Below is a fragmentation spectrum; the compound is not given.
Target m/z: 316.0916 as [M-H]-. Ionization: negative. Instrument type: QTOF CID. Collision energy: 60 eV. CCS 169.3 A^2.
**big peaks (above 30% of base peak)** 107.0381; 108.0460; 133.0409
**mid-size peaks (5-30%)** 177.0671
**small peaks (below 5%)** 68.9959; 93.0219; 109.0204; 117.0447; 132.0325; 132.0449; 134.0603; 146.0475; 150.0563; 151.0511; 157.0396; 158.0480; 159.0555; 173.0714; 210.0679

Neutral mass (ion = [M-H]-): 316.0916 + 1.0073 = 317.0989 Da.
Of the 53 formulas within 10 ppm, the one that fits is C13H14F3N3O3 (+0.5 ppm, RDBE 7).
Fragment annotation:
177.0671 C9H9N2O2-, loss of C4H4F3NO
133.0409 C7H5N2O-, loss of C6H8F3NO2
132.0325 C7H4N2O-, loss of C6H9F3NO2
108.0460 C6H6NO-, loss of C7H7F3N2O2
107.0381 C6H5NO-, loss of C7H8F3N2O2
Fragment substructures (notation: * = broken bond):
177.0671 *CC(*)NC(=O)c1cncc(C)c1O
133.0409 *NC(=O)c1cncc(C)c1*
132.0325 *NC(=O)c1cncc(C)c1*
108.0460 *c1cncc(C)c1O
Everything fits Cc1cncc(C(=O)NC2CCN(CC(F)(F)F)C2=O)c1O, a C13H14F3N3O3 molecule.
